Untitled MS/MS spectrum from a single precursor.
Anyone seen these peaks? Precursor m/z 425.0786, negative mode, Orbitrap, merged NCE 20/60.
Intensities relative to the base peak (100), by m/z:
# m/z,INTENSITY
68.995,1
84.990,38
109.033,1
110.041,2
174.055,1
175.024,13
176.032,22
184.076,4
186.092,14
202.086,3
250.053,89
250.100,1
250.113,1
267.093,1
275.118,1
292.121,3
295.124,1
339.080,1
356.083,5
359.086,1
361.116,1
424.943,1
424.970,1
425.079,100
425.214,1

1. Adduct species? [M-H]-
2. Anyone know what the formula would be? C19H17F3N2O4S
3. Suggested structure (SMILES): O=C1CCc2cc(S(=O)(=O)Nc3ccc(OC(F)(F)F)cc3)cc3c2N1CCC3
